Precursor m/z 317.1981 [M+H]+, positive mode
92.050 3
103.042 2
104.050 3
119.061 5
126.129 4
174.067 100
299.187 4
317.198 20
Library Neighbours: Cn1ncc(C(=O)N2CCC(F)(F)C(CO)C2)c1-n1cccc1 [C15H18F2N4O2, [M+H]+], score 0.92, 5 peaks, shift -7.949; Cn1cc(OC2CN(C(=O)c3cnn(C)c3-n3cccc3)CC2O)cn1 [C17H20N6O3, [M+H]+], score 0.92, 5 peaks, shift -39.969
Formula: C17H24N4O2
Smiles: Cn1ncc(C(=O)N2CCC(O)CC(C)(C)C2)c1-n1cccc1
Instrument: Bruker timsTOF Pro 2
Collision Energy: stepped 20/40/60 eV
